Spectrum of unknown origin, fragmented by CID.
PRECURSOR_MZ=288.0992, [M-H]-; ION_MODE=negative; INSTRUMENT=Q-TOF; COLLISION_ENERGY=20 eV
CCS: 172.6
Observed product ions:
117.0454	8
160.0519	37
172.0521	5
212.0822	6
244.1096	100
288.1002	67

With [M-H]- as the ion type, we get M = 288.0992 + 1.0073 = 289.1065.
At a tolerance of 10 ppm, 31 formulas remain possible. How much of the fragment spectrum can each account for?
C14H15N3O4 +0.8 ppm, 100%
C7H21ClN5O3P -2.0 ppm, 95%
C8H16N7O3P +4.3 ppm, 100%
C12H20NO5P -5.0 ppm, 95%
C13H20ClNO4 -5.6 ppm, 95%
Tie-break: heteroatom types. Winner C14H15N3O4 (+0.8 ppm, RDBE 9); runner-up C8H16N7O3P needs more element kinds.
So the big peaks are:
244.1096 C13H14N3O2-, loss of carbon dioxide (CO2)
212.0822 C12H10N3O-, loss of C2H4O3
172.0521 C9H6N3O-, loss of C5H8O3
160.0519 C8H6N3O-, loss of C6H8O3
117.0454 C7H5N2-, loss of C7H9NO4
Verdict: C1CC(OC)(C(=O)O)CN1C(=O)c1ccc2[nH]ncc2c1 (formula C14H15N3O4).
